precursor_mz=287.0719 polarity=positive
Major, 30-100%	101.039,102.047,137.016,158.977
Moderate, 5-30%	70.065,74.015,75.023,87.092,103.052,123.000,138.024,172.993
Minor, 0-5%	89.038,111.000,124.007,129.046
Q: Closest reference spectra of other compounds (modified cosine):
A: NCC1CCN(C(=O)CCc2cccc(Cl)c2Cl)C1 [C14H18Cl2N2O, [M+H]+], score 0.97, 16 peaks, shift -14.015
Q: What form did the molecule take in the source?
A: [M+H]+
Q: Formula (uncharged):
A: C13H16Cl2N2O
Q: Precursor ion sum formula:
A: C13H17Cl2N2O+
Q: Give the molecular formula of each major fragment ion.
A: 172.993 C8H7Cl2+, 158.977 C7H5Cl2+, 138.024 C8H7Cl+, 137.016 C8H6Cl+, 123.000 C7H4Cl+, 102.047 C8H6+, 101.039 C8H5+, 75.023 C6H3+
Q: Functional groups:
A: amide; primary amine; benzene ring; pyrrolidine; aryl chloride
Q: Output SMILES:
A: NC1CCN(C(=O)CCc2cccc(Cl)c2Cl)C1
Q: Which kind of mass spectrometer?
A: Bruker timsTOF Pro 2
Q: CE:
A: 60 eV
Q: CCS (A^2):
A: 159.7
